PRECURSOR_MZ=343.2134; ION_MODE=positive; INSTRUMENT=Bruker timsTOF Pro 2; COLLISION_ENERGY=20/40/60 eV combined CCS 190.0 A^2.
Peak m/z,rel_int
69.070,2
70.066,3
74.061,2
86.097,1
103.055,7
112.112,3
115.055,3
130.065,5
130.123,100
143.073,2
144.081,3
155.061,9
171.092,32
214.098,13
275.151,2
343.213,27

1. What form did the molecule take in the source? [M+H]+
2. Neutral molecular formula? C19H26N4O2
3. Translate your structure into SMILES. CCC1(C)CN(C(=O)NCc2cccc(-c3cnn(C)c3)c2)CCO1
